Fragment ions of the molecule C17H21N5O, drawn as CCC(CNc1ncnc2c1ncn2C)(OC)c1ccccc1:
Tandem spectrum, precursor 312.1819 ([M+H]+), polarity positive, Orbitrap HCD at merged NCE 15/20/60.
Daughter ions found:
91.0541 22 C7H7+
129.0698 4 C10H9+
131.0855 12 C10H11+
133.0508 4 C6H5N4+
150.0774 36 C6H8N5+
162.0774 5 C7H8N5+
280.1558 100 C16H18N5+
